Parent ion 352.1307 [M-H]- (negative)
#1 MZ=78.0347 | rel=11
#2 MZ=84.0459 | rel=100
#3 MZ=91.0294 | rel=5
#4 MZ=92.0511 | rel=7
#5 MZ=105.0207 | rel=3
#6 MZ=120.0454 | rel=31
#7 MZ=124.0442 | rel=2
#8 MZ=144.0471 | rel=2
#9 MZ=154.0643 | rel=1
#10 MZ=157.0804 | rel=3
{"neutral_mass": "353.1376", "candidate_formulas": "C19H19N3O4 (+1.2 ppm), C17H24FN3S2 (-4.5 ppm), C9H17F6N7O (-5.4 ppm), C17H16FN7O (-5.8 ppm), C19H22ClF2NO (+6.2 ppm); 68 CHNOPSFCl formulas within 10 ppm", "formula": "C19H19N3O4", "fragments": "92.0511 C6H6N-; 84.0459 C4H6NO-; 78.0347 C5H4N-", "smiles": "O=C(O)c1cccc(C(=O)NC(CN2CCCC2=O)c2ccccc2)n1", "instrument": "Bruker timsTOF Pro 2", "collision_energy": "60 eV", "ccs": "188.2"}
